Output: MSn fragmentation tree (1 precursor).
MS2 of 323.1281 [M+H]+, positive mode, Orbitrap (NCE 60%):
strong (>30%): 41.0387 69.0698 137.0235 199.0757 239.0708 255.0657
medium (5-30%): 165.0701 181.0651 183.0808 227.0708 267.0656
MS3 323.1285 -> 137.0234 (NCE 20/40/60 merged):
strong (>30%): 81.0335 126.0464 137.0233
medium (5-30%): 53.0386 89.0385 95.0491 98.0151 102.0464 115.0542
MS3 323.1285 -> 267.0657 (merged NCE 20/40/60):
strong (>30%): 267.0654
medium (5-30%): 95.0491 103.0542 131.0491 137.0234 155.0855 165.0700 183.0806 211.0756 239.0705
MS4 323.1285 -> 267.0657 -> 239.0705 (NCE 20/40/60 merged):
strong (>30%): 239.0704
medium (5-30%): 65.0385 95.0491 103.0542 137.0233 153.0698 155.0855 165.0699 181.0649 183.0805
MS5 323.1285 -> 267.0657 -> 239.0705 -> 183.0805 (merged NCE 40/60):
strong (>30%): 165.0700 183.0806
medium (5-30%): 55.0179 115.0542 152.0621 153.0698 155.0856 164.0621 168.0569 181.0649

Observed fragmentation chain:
C20H19O4+ -(C4H8)-> C16H11O4+ -(CO)-> C15H11O3+ -(C2O2)-> C13H11O+
FORMULA	C20H18O4
NP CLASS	Shikimates and Phenylpropanoids > Isoflavonoids > Isoflavones
NAME	Neobavaisoflavone
SMILES	CC(C)=CCc1cc(-c2coc3cc(O)ccc3c2=O)ccc1O
